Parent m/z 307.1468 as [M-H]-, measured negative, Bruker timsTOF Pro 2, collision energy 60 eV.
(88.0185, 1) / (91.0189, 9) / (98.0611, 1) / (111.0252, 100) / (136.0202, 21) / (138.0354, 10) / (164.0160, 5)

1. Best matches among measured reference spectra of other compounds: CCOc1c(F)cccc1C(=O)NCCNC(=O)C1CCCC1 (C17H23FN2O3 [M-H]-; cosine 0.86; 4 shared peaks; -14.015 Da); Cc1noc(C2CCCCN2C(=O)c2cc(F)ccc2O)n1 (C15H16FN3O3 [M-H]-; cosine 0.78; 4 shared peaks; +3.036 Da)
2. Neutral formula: C16H21FN2O3
3. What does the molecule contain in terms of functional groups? urea, benzene ring, morpholine, aryl fluoride
4. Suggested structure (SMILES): CC1CN(C(=O)NC2CCOc3ccc(F)cc32)C(C)CO1
5. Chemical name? N-(6-fluoro-3,4-dihydro-2H-1-benzopyran-4-yl)-2,5-dimethylmorpholine-4-carboxamide
